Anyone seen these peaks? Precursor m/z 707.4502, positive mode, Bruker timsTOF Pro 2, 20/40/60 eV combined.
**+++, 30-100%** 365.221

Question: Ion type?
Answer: [2M+Na]+
Question: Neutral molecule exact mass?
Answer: 342.2307
Question: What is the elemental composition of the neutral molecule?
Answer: C21H30N2O2
Question: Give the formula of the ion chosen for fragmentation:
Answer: C42H60N4NaO4+
Question: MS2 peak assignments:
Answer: 365.221 C21H30N2NaO2+
